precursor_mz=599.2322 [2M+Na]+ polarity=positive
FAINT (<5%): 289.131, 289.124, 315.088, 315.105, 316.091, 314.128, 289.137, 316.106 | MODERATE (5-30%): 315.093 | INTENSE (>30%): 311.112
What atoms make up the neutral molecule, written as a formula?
C14H16N4O3
Q: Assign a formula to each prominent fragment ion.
311.112 C14H16N4NaO3+
Which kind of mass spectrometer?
Bruker timsTOF Pro 2
CE:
20 eV
Collision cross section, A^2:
238.8
